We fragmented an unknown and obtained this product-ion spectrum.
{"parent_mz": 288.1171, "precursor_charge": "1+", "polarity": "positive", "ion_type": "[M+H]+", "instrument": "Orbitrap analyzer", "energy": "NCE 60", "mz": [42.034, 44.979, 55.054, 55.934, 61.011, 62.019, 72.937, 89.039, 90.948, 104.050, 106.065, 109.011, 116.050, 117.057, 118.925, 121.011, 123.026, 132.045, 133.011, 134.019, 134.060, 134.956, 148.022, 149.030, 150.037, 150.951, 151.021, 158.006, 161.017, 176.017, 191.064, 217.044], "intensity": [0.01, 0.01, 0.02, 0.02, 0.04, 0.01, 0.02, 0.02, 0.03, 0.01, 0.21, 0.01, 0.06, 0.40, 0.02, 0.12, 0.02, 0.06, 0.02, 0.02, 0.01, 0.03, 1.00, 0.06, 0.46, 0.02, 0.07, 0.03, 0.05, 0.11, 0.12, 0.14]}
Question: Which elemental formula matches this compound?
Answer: C15H17N3OS
Question: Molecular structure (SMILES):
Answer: Cc1nc(-c2ccccc2NC(=O)NC2CCC2)cs1
